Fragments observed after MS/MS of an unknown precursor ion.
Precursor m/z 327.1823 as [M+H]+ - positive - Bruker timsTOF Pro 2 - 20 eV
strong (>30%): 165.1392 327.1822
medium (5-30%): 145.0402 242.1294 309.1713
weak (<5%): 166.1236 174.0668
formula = C18H22N4O2
groups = amide; lactam; piperidine; pyrimidine
smiles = c1ccc2cc(C(=O)N3CCCCC3CN3CCCC3=O)ncn12
